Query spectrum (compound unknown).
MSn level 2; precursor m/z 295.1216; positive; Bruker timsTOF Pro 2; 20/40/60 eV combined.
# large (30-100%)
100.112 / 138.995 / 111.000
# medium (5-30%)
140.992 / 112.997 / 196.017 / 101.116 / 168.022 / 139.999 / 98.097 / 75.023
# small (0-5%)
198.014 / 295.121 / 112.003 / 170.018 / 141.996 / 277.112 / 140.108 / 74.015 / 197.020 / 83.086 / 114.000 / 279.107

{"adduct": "[M+H]+", "formula": "C15H19ClN2O2", "smiles": "O=C(NCC(=O)N1CCCCCC1)c1ccc(Cl)cc1"}
